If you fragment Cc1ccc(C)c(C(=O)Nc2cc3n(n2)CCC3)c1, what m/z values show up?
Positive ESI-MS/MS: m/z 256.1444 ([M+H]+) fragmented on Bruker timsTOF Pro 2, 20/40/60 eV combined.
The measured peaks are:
77.0391 | 24 C6H5+; 79.0547 | 19; 103.0544 | 16 C8H7+; 105.0702 | 64 C8H9+; 122.0352 | 3 C5H4N3O+; 130.0653 | 4 C9H8N+; 133.0651 | 46 C9H9O+; 150.0666 | 12 C7H8N3O+; 167.0734 | 3; 223.1107 | 7 C14H13N3+; 238.1345 | 100 C15H16N3+; 256.1451 | 77 C15H18N3O+
Ion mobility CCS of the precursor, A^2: 165.2
